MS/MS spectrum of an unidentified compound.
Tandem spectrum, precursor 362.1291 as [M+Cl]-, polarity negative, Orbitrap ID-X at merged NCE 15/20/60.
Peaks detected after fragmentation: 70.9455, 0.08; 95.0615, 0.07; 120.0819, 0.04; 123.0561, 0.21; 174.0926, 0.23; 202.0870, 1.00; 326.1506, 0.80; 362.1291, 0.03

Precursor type [M+Cl]-; M(neutral) = 362.1291 - 34.9694 = 327.1597 Da.
We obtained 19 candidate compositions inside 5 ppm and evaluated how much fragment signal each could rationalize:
C13H24F3N3OS +1.5 ppm, 77%
C11H21N9OS +2.2 ppm, 97%
C9H23FN7O3P +4.0 ppm, 87%
C18H21N3O3 +4.3 ppm, 97%
Result: C18H21N3O3 (+4.3 ppm, RDBE 10). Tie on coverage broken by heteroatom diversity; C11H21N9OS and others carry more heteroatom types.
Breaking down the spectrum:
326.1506 C18H20N3O3-, loss of hydrogen chloride (ClH)
202.0870 C12H12NO2-, loss of C6H9ClN2O
174.0926 C11H12NO-, loss of C7H9ClN2O2
123.0561 C6H7N2O-, loss of C12H14ClNO2
95.0615 C5H7N2-, loss of C13H14ClNO3
Fragment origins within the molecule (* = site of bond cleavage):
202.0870 *C(=O)CCC(=O)Nc1ccc(C)c(C)c1
174.0926 *CCC(=O)Nc1ccc(C)c(C)c1
123.0561 *NN=C(C)c1ccco1
Output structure CC(=NNC(=O)CCC(=O)Nc1ccc(C)c(C)c1)c1ccco1, formula C18H21N3O3.
